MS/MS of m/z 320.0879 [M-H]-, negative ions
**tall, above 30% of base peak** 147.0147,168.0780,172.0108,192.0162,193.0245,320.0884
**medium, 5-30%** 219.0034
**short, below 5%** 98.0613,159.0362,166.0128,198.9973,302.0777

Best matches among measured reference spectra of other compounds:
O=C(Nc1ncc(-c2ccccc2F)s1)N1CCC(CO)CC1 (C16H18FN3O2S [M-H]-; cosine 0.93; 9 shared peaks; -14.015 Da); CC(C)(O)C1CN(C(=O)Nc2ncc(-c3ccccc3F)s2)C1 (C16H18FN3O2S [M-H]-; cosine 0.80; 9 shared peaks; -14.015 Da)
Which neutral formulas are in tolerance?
C13H10F3N7 (+0.6 ppm), C17H20ClNOS (-0.7 ppm), C15H16FN3O2S (+1.4 ppm), C8H19ClF2N5O2P (+5.9 ppm), C10H19N5O3S2 (+7.0 ppm); 61 CHNOPSFCl formulas within 10 ppm
What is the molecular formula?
C15H16FN3O2S
Inferred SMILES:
O=C(Nc1ncc(-c2ccccc2F)s1)N1CCC(O)CC1
Which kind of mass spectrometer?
Bruker timsTOF Pro 2
Collision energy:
40 eV
Collision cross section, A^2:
178.4
